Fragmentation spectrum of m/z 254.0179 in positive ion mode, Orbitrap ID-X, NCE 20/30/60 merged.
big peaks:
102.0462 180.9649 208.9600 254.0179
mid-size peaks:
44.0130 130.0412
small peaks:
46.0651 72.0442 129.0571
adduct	[M+H]+
neutral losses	C2H7N (dimethylamine or ethylamine) to 208.9600
formula	C11H12BrNO
name	Cinromide
smiles	CCNC(=O)C=Cc1cccc(Br)c1
